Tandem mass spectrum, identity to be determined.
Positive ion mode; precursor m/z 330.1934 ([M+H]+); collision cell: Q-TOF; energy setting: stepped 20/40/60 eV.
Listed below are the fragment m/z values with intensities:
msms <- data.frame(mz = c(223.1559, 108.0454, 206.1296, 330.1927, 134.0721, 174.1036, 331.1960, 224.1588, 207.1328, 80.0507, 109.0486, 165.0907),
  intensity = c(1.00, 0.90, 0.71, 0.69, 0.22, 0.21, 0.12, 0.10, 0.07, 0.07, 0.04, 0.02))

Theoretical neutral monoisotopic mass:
329.1852
Ion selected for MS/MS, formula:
C17H24N5O2+
Note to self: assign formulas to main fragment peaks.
223.1559 C11H19N4O+; 206.1296 C11H16N3O+; 174.1036 C10H12N3+; 134.0721 C7H8N3+; 108.0454 C6H6NO+
Propose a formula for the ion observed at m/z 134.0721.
C7H8N3+
How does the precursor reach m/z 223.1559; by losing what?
C6H5NO
Anyone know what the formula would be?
C17H23N5O2
What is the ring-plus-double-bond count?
9
Which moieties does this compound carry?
amide; methoxy; aniline nitrogen; pyrrolidine; pyrimidine
Best-matching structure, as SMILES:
COC1CC(CNC(=O)c2c[nH]cc2C)N(c2cc(C)ncn2)C1
